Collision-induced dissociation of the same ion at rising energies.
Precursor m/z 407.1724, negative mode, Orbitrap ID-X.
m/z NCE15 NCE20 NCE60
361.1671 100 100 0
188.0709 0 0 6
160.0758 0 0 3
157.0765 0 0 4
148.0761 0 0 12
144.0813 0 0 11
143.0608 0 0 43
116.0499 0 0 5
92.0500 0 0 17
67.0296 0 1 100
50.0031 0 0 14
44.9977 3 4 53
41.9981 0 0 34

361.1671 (C21H21N4O2-) is most intense at low collision energy but is overtaken by 67.0296 (C3H3N2-) at high collision energy.
1. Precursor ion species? [M+HCOO]-
2. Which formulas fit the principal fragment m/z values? 361.1671 C21H21N4O2-, 148.0761 C9H10NO-, 144.0813 C10H10N-, 143.0608 C9H7N2-, 67.0296 C3H3N2-, 50.0031 C3N-, 41.9981 CNO-
3. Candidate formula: C21H22N4O2
4. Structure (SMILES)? Cc1cc(C)cc(C(=O)NCC(=O)NCc2ccccc2-n2ccnc2)c1
